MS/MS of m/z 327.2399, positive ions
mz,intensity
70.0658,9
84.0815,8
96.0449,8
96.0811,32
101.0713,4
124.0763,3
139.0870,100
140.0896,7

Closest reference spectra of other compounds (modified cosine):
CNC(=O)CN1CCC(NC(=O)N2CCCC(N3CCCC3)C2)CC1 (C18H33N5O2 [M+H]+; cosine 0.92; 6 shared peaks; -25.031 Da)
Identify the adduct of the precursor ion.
[M+H]+
Which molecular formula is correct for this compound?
C16H30N4O3
Assign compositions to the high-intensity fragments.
139.0870 C7H11N2O+; 96.0811 C6H10N+; 96.0449 C5H6NO+; 84.0815 C5H10N+; 70.0658 C4H8N+
IHD?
4
Output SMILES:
C1COC(C)(C)CC1NC(=O)NC1CCN(CC(=O)NC)CC1
Instrument:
Bruker timsTOF Pro 2
Collision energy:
60 eV
Collision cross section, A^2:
186.9
